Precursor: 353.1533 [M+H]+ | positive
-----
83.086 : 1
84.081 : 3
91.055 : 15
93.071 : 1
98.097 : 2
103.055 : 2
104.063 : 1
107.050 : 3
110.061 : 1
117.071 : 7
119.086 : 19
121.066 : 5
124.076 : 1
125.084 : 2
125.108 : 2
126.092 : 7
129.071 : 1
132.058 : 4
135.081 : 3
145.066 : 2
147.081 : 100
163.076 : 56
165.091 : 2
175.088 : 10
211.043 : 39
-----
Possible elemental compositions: C17H24N2O4S (+1.0 ppm), C16H22FN4O2P (-1.2 ppm), C12H19F3N6O3 (-3.0 ppm), C10H24F3N4O4P (-7.7 ppm), C13H26ClN4O3P (+8.3 ppm); 69 CHNOPSFCl formulas within 10 ppm. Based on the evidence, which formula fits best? C17H24N2O4S. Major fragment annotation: 211.043 C10H11O3S+, 147.081 C10H11O+, 126.092 C7H12NO+, 119.086 C9H11+, 91.055 C7H7+. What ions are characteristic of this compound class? 91.055 = benzyl/tropylium; 84.081 = tetrahydropyridinium (piperidine type). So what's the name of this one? N-(2,2-dimethyl-6-oxopiperidin-3-yl)-2,2-dimethyl-2,3-dihydro-1-benzofuran-5-sulfonamide. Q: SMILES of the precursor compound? CC1(C)Cc2cc(S(=O)(=O)NC3CCC(=O)NC3(C)C)ccc2O1. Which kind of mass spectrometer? Bruker timsTOF Pro 2. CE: 40 eV. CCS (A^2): 188.8.
